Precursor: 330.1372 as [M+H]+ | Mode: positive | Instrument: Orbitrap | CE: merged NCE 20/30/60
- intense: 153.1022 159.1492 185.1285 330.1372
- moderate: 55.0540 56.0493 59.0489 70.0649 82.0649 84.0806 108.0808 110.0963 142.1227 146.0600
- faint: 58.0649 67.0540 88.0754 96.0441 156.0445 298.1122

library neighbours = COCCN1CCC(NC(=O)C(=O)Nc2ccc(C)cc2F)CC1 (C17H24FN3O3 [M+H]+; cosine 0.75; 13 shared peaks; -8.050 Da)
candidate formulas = C15H21ClFN3O2 (-2.2 ppm), C10H18F3N5O4 (-3.5 ppm), C12H21F2NO7 (+4.0 ppm), C17H25Cl2NO (-4.2 ppm); 21 CHNOPSFCl formulas within 5 ppm
formula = C15H21ClFN3O2
diagnostic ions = 70.0649 = pyrrolinium (proline/pyrrolidine immonium)
smiles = COCCN1CCC(CNC(=O)Nc2ccc(F)c(Cl)c2)C1
